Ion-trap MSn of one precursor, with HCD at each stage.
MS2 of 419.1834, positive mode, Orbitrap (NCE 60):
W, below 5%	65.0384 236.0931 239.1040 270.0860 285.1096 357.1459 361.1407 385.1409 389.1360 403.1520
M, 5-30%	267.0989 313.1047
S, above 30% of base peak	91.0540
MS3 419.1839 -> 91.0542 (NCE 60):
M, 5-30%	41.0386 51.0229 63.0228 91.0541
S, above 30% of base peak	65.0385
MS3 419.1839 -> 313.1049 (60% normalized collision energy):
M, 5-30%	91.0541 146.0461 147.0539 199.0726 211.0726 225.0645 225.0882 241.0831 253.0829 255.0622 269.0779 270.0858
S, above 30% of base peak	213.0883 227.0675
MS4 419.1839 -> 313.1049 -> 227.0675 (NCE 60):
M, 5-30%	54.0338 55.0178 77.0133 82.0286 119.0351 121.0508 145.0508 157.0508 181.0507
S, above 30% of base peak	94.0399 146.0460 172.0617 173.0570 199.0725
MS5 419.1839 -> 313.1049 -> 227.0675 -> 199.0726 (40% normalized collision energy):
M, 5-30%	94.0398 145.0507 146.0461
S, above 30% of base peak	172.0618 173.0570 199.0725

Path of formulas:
C22H23N6O3+ -(C15H16N6O3)-> C7H7+
C22H23N6O3+ -(C8H10)-> C14H13N6O3+
Adduct	[M+H]+
Formula	C22H22N6O3
Smiles	COc1cc(Nc2nc(NCc3ccccc3)c3nccnc3n2)cc(OC)c1OC
